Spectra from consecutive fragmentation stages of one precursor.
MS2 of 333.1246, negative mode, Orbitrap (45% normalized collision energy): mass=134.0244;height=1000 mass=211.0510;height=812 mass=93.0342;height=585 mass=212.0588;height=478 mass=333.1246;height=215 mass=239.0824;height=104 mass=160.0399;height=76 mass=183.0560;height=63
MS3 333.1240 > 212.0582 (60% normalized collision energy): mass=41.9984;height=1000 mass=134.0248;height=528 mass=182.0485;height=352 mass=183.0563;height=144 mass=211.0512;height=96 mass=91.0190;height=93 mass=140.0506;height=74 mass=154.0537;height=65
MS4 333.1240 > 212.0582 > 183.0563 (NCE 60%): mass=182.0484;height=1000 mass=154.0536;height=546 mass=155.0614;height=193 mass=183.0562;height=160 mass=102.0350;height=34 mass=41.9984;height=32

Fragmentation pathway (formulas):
C20H17N2O3- -(C8H9O)-> C12H8N2O2- -(CHO)-> C11H7N2O-
1. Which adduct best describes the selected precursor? [M-H]-
2. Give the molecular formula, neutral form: C20H18N2O3
3. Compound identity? N-[3-(2-phenoxyethoxy)phenyl]nicotinamide
4. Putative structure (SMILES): O=C(Nc1cccc(OCCOc2ccccc2)c1)c1cccnc1
